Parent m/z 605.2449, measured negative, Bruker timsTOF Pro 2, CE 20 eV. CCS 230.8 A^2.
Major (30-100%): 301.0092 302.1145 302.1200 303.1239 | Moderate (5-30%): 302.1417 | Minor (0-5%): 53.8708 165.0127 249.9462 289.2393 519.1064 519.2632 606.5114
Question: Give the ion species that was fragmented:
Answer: [2M-H]-
Question: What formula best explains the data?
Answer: C12H21N3O4S
Question: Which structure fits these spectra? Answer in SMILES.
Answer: Cc1cnn(C)c1S(=O)(=O)NC(CC(=O)O)C(C)(C)C
Question: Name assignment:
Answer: 3-(1,4-dimethyl-1H-pyrazole-5-sulfonamido)-4,4-dimethylpentanoic acid
